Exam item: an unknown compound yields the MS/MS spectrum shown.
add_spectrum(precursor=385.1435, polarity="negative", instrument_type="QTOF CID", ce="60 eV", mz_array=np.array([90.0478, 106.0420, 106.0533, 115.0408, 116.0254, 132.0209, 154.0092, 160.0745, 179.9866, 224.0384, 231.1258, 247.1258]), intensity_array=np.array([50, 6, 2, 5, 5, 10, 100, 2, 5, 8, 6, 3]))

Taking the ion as [M+HCOO]-, the neutral mass is 385.1435 - 44.9982 = 340.1453 Da.
Mass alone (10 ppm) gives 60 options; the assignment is C16H24N2O4S, error -1.1 ppm, RDBE 6.
Interpretation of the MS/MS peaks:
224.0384 C10H10NO3S-, loss of C7H15NO3
154.0092 C7H6O2S-, loss of C10H19N2O4
116.0254 C8H4O-, loss of C9H21N2O5S
106.0420 C7H6O-, loss of C10H19N2O5S
90.0478 C7H6-, loss of C10H19N2O6S
Assign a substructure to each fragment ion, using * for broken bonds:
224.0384 *C(=O)Cc1ccc(S(=O)(=O)N(C)C)cc1
154.0092 *Cc1ccc(S(*)(=O)=O)cc1
116.0254 *C(=O)Cc1ccc(*)cc1
90.0478 *Cc1ccc(*)cc1
Result: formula C16H24N2O4S, SMILES O=S(=O)(c1ccc(CC(=O)NC2CCC2COC)cc1)N(C)C
